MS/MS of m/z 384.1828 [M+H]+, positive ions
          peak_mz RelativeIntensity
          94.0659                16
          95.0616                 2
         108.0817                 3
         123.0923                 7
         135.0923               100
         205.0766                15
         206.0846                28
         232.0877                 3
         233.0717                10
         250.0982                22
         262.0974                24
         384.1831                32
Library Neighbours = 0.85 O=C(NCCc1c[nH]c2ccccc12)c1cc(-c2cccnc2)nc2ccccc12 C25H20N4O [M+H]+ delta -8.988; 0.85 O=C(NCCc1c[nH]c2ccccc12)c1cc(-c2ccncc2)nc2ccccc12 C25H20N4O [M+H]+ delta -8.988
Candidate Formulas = C14H30ClN5O3S (-0.7 ppm), C23H21N5O (+2.4 ppm), C15H28F2N3O4P (-7.9 ppm); 65 CHNOPSFCl formulas within 10 ppm
Formula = C23H21N5O
Fragments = 262.0974 C16H12N3O+; 250.0982 C15H12N3O+; 233.0717 C15H9N2O+; 232.0877 C15H10N3+; 206.0846 C14H10N2+; 205.0766 C14H9N2+; 135.0923 C8H11N2+; 123.0923 C7H11N2+
Groups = amide, benzene ring, pyridine, pyrazole
Smiles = Cn1nc(C2CC2)cc1CNC(=O)c1cc(-c2ccncc2)nc2ccccc12
Name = N-[(3-cyclopropyl-1-methyl-1H-pyrazol-5-yl)methyl]-2-(pyridin-4-yl)quinoline-4-carboxamide
Instrument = Bruker timsTOF Pro 2
Collision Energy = 40 eV
Ccs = 197.2
